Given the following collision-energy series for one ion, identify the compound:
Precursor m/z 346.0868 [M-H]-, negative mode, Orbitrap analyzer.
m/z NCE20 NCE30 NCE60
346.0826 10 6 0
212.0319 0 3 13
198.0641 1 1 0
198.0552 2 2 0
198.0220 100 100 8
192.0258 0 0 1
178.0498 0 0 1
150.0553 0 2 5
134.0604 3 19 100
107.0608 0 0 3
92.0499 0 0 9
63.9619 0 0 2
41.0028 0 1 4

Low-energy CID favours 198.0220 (C8H8NO3S-), whereas high-energy CID favours 134.0604 (C8H8NO-).
{"fragments": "198.0220 C8H8NO3S-; 134.0604 C8H8NO-", "formula": "C16H17N3O4S", "smiles": "CC(=O)Nc1ccc(S(=O)(=O)NNC(=O)c2cccc(C)c2)cc1", "name": "N-(4-{[2-(3-methylbenzoyl)hydrazino]sulfonyl}phenyl)acetamide"}
